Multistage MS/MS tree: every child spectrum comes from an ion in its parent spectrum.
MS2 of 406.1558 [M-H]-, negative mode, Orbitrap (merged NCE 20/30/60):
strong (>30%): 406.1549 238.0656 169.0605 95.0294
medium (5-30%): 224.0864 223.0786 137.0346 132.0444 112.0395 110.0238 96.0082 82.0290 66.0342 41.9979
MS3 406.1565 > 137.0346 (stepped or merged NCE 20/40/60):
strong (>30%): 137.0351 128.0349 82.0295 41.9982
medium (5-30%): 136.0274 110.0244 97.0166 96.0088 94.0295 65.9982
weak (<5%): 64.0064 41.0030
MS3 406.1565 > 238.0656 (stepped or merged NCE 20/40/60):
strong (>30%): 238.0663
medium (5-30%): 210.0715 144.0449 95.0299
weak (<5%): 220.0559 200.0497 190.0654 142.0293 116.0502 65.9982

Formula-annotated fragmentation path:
C23H21FN3O3- -(C17H16FNO)-> C6H5N2O2-
Formula	C23H22FN3O3
Smiles	C(NC(=O)CCc1cc(OC)no1)C(c1ccc(F)cc1)c1c[nH]c2ccccc12
